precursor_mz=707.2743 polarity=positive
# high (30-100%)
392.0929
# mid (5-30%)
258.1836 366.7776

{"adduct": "[2M+H]+", "neutral_mass": "353.1351", "formula": "C17H18F3N3O2", "instrument": "Bruker timsTOF Pro 2", "collision_energy": "60 eV", "ccs": "246.4"}
